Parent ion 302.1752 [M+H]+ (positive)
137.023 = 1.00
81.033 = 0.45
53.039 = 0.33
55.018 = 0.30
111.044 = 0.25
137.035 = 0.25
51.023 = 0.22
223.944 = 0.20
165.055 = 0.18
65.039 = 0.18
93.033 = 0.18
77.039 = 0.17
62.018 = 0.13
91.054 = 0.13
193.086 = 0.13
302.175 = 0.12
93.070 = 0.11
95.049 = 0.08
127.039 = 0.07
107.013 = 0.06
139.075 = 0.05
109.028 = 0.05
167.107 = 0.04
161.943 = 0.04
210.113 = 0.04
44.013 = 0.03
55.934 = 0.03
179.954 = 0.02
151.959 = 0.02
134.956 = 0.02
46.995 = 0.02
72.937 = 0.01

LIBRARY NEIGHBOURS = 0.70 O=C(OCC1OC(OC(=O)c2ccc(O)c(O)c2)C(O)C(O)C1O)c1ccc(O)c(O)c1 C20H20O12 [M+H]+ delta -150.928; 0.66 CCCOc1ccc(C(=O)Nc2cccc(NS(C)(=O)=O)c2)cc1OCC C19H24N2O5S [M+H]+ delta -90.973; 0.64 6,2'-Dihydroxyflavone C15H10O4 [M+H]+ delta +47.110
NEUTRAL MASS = 301.1678
CANDIDATE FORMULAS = C9H25FN5O3P (+0.1 ppm), C18H23NO3 (+0.4 ppm), C13H23F4NO2 (+4.8 ppm); 11 CHNOPSFCl formulas within 5 ppm
FORMULA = C18H23NO3
SMILES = CCOc1ccc(C(=O)N2C3C=CCC2CC3)cc1OCC
INSTRUMENT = Orbitrap ID-X, MSn scans merged into one pseudo-MS2
COLLISION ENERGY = merged NCE 20/30/40/60
